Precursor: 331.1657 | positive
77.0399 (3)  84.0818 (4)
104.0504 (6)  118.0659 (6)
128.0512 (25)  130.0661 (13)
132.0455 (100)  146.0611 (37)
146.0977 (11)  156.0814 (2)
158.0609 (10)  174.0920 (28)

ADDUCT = [M+H]+
NEUTRAL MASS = 330.1580
FORMULA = C18H22N2O4
FRAGMENTS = 174.0920 C11H12NO+; 146.0611 C9H8NO+; 132.0455 C8H6NO+; 130.0661 C9H8N+; 128.0512 C9H6N+
SMILES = CC1(C(=O)O)CCN(C(=O)CCC2Cc3ccccc3NC2=O)C1
INSTRUMENT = Bruker timsTOF Pro 2
COLLISION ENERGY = 60 eV
CCS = 177.8
